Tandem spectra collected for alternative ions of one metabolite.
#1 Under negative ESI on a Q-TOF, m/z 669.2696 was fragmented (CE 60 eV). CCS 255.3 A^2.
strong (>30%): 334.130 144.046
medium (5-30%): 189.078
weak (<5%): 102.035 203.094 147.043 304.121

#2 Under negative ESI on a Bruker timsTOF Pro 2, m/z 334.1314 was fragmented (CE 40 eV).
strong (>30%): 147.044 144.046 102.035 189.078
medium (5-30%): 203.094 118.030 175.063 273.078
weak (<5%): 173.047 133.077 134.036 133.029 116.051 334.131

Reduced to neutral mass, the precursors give 335.1384 from 669.2696 as [2M-H]-, 335.1387 from 334.1314 as [M-H]-.
{"formula": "C18H17N5O2", "fragments": "from the [M-H]- precursor, 203.094 C10H11N4O-, 189.078 C9H9N4O-, 175.063 C8H7N4O-, 144.046 C9H6NO-, 102.035 C7H4N-", "smiles": "N#Cc1ccc(C2CN(Cc3cc(=O)n4nccc4[nH]3)CCO2)cc1", "name": "4-[4-({7-oxo-4H,7H-pyrazolo[1,5-a]pyrimidin-5-yl}methyl)morpholin-2-yl]benzonitrile"}
